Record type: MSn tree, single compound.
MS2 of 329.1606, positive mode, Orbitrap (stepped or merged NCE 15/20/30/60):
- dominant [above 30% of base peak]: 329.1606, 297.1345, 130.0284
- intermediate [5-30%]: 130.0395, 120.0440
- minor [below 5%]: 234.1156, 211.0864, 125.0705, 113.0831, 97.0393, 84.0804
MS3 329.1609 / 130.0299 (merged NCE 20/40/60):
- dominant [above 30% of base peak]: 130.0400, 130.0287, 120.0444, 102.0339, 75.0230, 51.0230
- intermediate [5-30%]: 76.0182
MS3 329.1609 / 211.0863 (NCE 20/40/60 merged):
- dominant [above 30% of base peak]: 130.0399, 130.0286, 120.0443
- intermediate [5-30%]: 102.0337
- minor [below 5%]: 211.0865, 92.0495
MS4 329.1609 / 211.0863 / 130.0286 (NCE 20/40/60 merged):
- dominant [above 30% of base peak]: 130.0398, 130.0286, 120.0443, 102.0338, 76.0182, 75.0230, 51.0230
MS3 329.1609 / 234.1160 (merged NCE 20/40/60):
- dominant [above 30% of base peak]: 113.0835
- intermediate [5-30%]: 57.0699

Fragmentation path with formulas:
C17H21N4O3+, minus C4H10N2O2 gives C13H11N2O+, minus C5H7N gives C8H4NO+
Adduct: [M+H]+
Formula: C17H20N4O3
Smiles: O(C)CCN1C(=O)NC2CN(C(=O)c3cccc(C#N)c3)CCC21
